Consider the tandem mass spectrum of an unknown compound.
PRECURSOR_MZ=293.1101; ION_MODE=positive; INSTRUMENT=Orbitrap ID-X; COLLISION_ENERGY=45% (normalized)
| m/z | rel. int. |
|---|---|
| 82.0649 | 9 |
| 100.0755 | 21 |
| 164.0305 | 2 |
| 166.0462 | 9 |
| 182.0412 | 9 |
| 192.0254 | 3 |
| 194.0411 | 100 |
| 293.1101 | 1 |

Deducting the [M+H]+ adduct from the precursor gives 293.1101 - 1.0073 = 292.1028 Da.
Mass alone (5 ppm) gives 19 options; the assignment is C15H14F2N2O2, error +1.7 ppm, RDBE 9.
Consistent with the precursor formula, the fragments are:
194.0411 C10H6F2NO+, loss of C5H9NO
192.0254 C10H4F2NO+, loss of C5H11NO
166.0462 C9H6F2N+, loss of C6H9NO2
100.0755 C5H10NO+, loss of C10H5F2NO
82.0649 C5H8N+, loss of C10H7F2NO2
Fragment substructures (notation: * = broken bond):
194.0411 *C(=O)c1cnc2c(F)ccc(F)c2c1
192.0254 *C(=O)c1cnc2c(F)ccc(F)c2c1
166.0462 *c1cnc2c(F)ccc(F)c2c1
100.0755 *N1CCCC(O)C1
Taken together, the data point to O=C(c1cnc2c(F)ccc(F)c2c1)N1CCCC(O)C1 (C15H14F2N2O2).
